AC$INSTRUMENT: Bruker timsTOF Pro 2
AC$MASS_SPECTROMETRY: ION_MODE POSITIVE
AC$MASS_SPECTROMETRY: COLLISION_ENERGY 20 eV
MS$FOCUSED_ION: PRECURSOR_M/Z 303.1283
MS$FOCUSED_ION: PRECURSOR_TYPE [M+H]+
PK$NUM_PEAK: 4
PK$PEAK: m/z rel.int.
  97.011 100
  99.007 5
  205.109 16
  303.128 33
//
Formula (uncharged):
C15H18N4OS
Elemental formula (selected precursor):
C15H19N4OS+
Peak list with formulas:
205.109 C10H13N4O+; 97.011 C5H5S+
Calculate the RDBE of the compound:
9
Resolved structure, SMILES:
Cc1cnc(C(=O)N2CCN(Cc3ccsc3)CC2)cn1
Chemical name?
2-methyl-5-{4-[(thiophen-3-yl)methyl]piperazine-1-carbonyl}pyrazine
